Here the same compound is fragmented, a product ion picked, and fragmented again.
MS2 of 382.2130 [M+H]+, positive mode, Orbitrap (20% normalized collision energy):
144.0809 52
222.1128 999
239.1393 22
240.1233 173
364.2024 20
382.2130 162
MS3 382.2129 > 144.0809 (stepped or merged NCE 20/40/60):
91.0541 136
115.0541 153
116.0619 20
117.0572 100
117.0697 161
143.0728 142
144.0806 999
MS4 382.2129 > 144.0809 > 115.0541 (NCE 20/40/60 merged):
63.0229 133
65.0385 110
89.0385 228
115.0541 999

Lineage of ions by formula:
C22H28N3O3+ -(C12H18N2O3)-> C10H10N+ -(CH3N)-> C9H7+
FORMULA: C22H27N3O3
SMILES: COCCCn1c(C)cc(C)c(C(=O)NCCc2c[nH]c3ccccc23)c1=O
